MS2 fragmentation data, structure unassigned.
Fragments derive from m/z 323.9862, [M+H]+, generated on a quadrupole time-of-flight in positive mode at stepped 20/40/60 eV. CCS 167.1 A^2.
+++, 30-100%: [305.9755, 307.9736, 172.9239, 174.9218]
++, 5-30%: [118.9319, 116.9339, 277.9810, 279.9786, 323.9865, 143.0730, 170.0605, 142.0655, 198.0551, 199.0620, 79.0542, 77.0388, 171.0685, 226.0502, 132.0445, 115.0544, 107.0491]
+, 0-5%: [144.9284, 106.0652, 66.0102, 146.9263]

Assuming [M+H]+, subtracting the adduct gives 323.9862 - 1.0073 = 322.9789 Da for the neutral.
The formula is C13H10BrNO4 (-1.2 ppm, RDBE 9).
How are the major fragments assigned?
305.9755 C13H9BrNO3+, loss of water (H2O)
277.9810 C12H9BrNO2+, loss of formic acid (or H2O + CO) (CH2O2)
199.0620 C12H9NO2+, loss of CH2BrO2
198.0551 C12H8NO2+, loss of CH3BrO2
172.9239 C5H2BrO2+, loss of C8H9NO2
170.0605 C11H8NO+, loss of C2H3BrO3
116.9339 C3H2Br+, loss of C10H9NO4
The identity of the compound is o1c(Br)ccc1C(=O)Nc1ccc(C)c(C(=O)O)c1, formula C13H10BrNO4.
